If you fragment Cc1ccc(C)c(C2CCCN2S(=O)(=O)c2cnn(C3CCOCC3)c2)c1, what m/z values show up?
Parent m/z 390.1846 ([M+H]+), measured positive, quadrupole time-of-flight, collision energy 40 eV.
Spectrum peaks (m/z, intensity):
70.065 18 C4H8N+
83.049 3 C5H7O+
85.065 14 C5H9O+
105.070 9 C8H9+
117.070 5 C9H9+
119.086 13 C9H11+
121.077 8 C7H9N2+
129.070 8 C10H9+
130.992 47 C3H3N2O2S+
131.086 14 C10H11+
144.094 22 C11H12+
157.102 8 C12H13+
159.118 100 C12H15+
200.050 99
215.049 99
284.107 11
Collision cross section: 188.8
